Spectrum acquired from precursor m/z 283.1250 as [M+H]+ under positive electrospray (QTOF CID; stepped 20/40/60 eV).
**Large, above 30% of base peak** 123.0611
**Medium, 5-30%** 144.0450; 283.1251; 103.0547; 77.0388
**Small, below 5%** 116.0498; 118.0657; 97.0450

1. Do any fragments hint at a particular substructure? 77.0388 = phenyl
2. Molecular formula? C17H15FN2O
3. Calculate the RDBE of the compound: 11
4. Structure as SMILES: Cc1cc(CNC(=O)c2ccc3cc[nH]c3c2)ccc1F
